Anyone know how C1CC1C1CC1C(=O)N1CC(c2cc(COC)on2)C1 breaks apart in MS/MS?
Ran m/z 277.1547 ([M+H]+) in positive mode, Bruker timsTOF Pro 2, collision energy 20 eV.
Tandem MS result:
strong (>30%): 169.098 [C8H13N2O2+] 81.070 [C6H9+]
medium (5-30%): 277.155 [C15H21N2O3+] 109.066 [C7H9O+] 79.055 [C6H7+] 140.071 [C7H10NO2+]
weak (<5%): 82.029 [C4H4NO+] 195.078 [C9H11N2O3+] 138.092 [C8H12NO+]
CCS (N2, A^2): 171.9
